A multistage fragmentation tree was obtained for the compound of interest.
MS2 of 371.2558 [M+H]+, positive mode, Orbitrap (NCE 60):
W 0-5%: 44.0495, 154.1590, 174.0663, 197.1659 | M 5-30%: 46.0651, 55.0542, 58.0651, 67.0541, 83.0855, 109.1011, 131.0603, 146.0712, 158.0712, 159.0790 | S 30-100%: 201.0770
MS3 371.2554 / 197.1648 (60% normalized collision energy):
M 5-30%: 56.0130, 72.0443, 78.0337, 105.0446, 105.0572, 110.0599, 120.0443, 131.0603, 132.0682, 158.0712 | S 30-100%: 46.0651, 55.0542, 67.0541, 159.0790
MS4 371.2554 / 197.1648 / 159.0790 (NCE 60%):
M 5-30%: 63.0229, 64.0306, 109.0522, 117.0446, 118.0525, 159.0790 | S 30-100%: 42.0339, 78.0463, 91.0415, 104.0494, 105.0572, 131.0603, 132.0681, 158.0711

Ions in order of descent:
C20H31N6O+, minus C9H10N4 gives C11H21N2O+
1. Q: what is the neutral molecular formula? C20H30N6O
2. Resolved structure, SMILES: CN(C)C(CNC(=O)NCc1ccc(-n2ccnc2)nc1)C1CCCCC1
